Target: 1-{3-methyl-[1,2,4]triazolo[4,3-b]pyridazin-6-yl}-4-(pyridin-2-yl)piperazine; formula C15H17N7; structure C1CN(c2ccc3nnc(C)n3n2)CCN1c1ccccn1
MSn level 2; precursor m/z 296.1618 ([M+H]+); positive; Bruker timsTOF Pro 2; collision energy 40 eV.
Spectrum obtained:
78.034 21 C5H4N+ / 105.045 5 C6H5N2+ / 107.061 24 C6H7N2+ / 119.061 14 C7H7N2+ / 121.076 29 C7H9N2+ / 132.068 7 C8H8N2+ / 135.067 33 C6H7N4+ / 145.076 5 C9H9N2+ / 147.092 100 C9H11N2+ / 162.079 6 C7H8N5+ / 176.094 43 C8H10N5+ / 296.162 7 C15H18N7+
Ion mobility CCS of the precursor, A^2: 172.7
